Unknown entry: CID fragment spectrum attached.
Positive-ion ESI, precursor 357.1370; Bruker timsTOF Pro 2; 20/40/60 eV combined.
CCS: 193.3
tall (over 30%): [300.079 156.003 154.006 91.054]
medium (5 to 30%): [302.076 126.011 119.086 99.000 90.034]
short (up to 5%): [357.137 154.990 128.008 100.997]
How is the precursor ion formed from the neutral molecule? [M+H]+
Molecular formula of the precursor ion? C20H22ClN2O2+
Dominant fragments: 300.079 C17H15ClNO2+, 154.006 C7H5ClNO+, 126.011 C6H5ClN+, 119.086 C9H11+, 91.054 C7H7+, 90.034 C6H4N+
Suggest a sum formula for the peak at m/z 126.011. C6H5ClN+
The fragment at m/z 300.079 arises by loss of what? C3H7N
Give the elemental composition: C20H21ClN2O2
Structure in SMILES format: CCC(C(=O)Nc1ccc(C(=O)NC2CC2)c(Cl)c1)c1ccccc1
Best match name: 2-chloro-N-cyclopropyl-4-(2-phenylbutanamido)benzamide
